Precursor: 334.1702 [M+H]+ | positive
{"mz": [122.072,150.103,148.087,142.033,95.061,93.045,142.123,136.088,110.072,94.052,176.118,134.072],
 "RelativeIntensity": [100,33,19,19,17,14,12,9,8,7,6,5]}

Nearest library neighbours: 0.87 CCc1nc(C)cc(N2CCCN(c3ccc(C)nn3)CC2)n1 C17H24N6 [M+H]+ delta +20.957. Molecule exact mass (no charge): 333.1623. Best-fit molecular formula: C16H23N5OS. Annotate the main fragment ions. 150.103 C8H12N3+, 148.087 C8H10N3+, 122.072 C6H8N3+. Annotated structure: COCc1nc(CN2CCCN(c3ccc(C)nn3)CC2)cs1. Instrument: Bruker timsTOF Pro 2. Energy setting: 60 eV. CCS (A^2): 171.7.
